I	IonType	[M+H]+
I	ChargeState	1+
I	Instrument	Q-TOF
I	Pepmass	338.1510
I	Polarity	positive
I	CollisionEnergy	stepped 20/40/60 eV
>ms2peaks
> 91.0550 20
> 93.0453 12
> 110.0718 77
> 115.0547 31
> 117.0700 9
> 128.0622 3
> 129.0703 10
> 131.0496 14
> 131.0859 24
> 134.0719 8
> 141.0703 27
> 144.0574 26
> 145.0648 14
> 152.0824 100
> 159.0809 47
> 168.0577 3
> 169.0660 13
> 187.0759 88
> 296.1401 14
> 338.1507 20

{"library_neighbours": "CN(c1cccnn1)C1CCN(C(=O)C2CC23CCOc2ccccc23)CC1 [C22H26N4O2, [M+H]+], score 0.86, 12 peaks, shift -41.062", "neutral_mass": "337.1426", "candidate_formulas": "C12H24F4NO3P (+2.2 ppm), C19H19N3O3 (+3.2 ppm), C16H23ClF3NO (+5.0 ppm), C11H23N5O5S (+5.1 ppm), C13H24ClN3O5 (+9.7 ppm); 48 CHNOPSFCl formulas within 10 ppm", "formula": "C19H19N3O3", "fragments": "187.0759 C12H11O2+, 159.0809 C11H11O+, 152.0824 C7H10N3O+, 144.0574 C8H6N3+, 141.0703 C11H9+, 131.0859 C10H11+, 115.0547 C9H7+, 110.0718 C5H8N3+", "smiles": "CC(=O)Nc1cccnc1NC(=O)C1CC12CCOc1ccccc12"}
